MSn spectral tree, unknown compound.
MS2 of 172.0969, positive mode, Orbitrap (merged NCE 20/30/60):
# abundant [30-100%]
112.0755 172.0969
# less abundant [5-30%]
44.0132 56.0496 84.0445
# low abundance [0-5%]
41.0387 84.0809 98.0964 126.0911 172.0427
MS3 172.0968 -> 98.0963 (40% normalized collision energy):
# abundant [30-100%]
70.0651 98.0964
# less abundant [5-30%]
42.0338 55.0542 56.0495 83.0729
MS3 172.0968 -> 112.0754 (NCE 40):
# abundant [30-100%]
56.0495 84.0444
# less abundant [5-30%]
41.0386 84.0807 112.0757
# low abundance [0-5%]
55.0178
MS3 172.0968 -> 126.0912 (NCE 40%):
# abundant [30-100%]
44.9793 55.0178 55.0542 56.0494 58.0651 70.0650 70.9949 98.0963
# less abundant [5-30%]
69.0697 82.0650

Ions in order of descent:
C8H14NO3+ -(C2H2O3)-> C6H12N+
C8H14NO3+ -(C2H4O2)-> C6H10NO+
C8H14NO3+ -(CH2O2)-> C7H12NO+
{"adduct": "[M+H]+", "formula": "C8H13NO3", "smiles": "CCN1C(=O)CCC1CC(=O)O"}
